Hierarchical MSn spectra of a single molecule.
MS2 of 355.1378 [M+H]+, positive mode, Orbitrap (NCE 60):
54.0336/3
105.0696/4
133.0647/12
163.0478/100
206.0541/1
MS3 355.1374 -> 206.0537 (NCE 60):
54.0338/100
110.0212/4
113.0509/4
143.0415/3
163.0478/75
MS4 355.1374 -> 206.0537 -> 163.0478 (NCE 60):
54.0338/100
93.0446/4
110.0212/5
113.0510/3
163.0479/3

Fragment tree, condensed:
C16H18F3N4O2+ -(C9H11NO)-> C7H7F3N3O+ -(CHNO)-> C6H6F3N2+
Formula	C16H17F3N4O2
Smiles	O=C(NCc1nccn1CC(F)(F)F)NC1c2ccccc2CC1O
